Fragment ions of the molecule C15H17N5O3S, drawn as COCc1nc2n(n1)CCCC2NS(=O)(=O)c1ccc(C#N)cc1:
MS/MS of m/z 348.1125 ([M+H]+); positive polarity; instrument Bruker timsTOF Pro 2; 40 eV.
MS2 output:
peakList = [
    (150.0908,100),
    (149.0829,28),
    (316.0864,17),
    (166.0980,4),
    (83.0483,4),
    (136.0875,4),
    (97.0638,2),
    (96.0562,2)
]
CCS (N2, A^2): 183.3
